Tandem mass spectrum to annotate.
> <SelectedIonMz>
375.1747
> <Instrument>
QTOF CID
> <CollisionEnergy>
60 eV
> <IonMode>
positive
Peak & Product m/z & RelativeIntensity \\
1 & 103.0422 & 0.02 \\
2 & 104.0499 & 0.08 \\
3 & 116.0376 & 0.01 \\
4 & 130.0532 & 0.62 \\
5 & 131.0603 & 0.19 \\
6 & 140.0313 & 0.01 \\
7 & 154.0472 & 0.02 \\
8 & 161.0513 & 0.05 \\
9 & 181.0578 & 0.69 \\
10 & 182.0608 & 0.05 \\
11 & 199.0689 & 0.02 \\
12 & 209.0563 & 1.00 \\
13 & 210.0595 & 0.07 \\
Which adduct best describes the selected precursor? [M+H]+. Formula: C18H20F2N6O. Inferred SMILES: Cn1cnnc1C1CCCN(C(=O)c2ccc3c(c2)nc(C(F)F)n3C)C1.
